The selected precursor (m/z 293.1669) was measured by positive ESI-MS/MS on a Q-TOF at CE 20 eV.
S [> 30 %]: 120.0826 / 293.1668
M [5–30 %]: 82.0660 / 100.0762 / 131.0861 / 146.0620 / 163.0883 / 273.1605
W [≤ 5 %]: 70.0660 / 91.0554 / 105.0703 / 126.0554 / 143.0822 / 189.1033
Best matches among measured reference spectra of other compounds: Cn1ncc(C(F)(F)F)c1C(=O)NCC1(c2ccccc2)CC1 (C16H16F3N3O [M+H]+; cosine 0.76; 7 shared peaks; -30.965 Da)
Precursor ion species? [M+H]+
What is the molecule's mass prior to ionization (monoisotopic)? 292.1587
Give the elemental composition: C16H21FN2O2
MS2 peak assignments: 273.1605 C16H21N2O2+, 163.0883 C6H12FN2O2+, 146.0620 C6H9FNO2+, 126.0554 C6H8NO2+, 120.0826 C5H11FNO+, 105.0703 C8H9+, 100.0762 C5H10NO+, 82.0660 C5H8N+
Moieties: alcohol; urea; benzene ring; pyrrolidine
Give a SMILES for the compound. O=C(NC1CC(c2ccccc2)C1)N1CCC(F)(CO)C1
